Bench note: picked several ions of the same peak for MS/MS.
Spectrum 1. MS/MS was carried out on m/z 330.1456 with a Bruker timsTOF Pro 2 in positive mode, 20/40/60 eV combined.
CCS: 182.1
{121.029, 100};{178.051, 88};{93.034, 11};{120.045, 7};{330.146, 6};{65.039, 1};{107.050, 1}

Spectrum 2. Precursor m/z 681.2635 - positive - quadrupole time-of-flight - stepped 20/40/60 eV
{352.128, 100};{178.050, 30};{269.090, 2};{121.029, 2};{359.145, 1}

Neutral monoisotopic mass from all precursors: 329.1383 from 330.1456 as [M+H]+; 329.1371 from 681.2635 as [2M+Na]+.
formula	C17H19N3O4
fragments	from the [M+H]+ precursor, 178.051 C9H8NO3+, 121.029 C7H5O2+, 120.045 C7H6NO+, 93.034 C6H5O+
smiles	Cc1cc(C2CCCN2C(=O)c2ccc(OCC(N)=O)cc2)no1
name	2-{4-[2-(5-methyl-1,2-oxazol-3-yl)pyrrolidine-1-carbonyl]phenoxy}acetamide
